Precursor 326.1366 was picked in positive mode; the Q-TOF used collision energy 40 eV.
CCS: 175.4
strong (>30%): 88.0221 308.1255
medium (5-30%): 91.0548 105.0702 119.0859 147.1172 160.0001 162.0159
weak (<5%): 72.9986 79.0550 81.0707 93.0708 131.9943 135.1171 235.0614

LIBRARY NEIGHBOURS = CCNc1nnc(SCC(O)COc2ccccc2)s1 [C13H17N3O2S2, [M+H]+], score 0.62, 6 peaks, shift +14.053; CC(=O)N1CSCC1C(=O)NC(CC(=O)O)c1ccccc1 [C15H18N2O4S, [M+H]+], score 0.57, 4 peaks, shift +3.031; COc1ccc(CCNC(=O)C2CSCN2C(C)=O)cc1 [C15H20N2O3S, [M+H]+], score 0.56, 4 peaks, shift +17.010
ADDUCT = [M+H]+
NEUTRAL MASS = 325.1283
FORMULA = C15H23N3OS2
PRECURSOR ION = C15H24N3OS2+
NAME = 2-({[5-(dimethylamino)-1,3,4-thiadiazol-2-yl]sulfanyl}methyl)adamantan-2-ol
SMILES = CN(C)c1nnc(SCC2(O)C3CC4CC(C3)CC2C4)s1
